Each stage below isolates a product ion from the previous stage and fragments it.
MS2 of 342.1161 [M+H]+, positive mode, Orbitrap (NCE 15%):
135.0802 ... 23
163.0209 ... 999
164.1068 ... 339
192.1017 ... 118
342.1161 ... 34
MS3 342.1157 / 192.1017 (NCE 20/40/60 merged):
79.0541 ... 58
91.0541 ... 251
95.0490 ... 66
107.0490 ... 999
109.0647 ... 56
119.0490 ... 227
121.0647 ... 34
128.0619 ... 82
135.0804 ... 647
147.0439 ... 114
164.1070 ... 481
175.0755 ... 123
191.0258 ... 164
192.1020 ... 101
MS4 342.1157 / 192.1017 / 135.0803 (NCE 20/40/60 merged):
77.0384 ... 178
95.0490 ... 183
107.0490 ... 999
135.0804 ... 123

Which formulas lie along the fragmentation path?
C19H20NO3S+, minus C8H6OS gives C11H14NO2+, minus C2H3NO gives C9H11O+
Write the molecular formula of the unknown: C19H19NO3S. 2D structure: CCOc1ccc(CC(=O)NCc2cc(-c3ccco3)cs2)cc1.
